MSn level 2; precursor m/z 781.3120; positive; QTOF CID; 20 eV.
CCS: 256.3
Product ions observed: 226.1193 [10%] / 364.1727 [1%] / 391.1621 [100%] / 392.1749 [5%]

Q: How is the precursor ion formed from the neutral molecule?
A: [2M+H]+
Q: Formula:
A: C18H22N4O6
Q: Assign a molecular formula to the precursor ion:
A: C36H45N8O12+
Q: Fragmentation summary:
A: 226.1193 C10H16N3O3+
Q: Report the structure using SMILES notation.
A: c1(OC)cc(C(=O)N2CCCC2CNC(=O)C(C)NC(=O)c2ccco2)on1
